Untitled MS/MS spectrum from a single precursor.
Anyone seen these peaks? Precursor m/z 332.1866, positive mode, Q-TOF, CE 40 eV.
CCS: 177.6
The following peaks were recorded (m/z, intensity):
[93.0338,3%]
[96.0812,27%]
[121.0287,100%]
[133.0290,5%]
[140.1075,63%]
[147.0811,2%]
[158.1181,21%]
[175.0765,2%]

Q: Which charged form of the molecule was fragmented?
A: [M+H]+
Q: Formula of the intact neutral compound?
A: C19H25NO4
Q: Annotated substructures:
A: carboxylic acid; amide; benzene ring; piperidine
Q: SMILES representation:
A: O=C(O)CCC1CCCN(C(=O)c2ccccc2OCC2CC2)C1
